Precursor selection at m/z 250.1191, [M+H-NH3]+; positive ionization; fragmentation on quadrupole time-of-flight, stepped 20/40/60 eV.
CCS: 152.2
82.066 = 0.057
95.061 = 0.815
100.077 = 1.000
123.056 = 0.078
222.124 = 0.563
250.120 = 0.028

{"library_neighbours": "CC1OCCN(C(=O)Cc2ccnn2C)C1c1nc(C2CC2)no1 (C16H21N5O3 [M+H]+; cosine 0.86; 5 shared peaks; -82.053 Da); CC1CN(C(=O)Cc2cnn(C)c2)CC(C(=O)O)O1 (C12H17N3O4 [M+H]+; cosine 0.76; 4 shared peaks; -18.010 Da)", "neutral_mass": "266.1379", "formula": "C12H18N4O3", "fragments": "222.124 C11H16N3O2+; 123.056 C6H7N2O+; 100.077 C5H10NO+; 95.061 C5H7N2+; 82.066 C5H8N+", "neutral_losses": "CO (carbon monoxide) to 222.124", "diagnostic_ions": "100.077 = methylene-morpholinium", "smiles": "CC1OCCN(C(=O)Cc2cnn(C)c2)C1C(N)=O", "name": "(2R,3S)-2-methyl-4-[2-(1-methyl-1H-pyrazol-4-yl)acetyl]morpholine-3-carboxamide"}
